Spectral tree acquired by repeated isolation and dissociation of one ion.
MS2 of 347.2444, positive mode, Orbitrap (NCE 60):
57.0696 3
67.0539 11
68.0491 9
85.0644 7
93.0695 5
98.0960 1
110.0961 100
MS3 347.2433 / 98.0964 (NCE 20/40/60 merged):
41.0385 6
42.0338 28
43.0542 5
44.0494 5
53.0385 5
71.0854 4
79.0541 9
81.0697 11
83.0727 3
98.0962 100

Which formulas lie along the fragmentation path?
C19H31N4O2+, minus C13H19N3O2 gives C6H12N+
Adduct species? [M+H]+
What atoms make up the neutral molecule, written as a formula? C19H30N4O2
Identify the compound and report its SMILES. C1C2CCC(CC1n1cc(C(C)(C)C)nn1)N2C(=O)C1CCOCC1
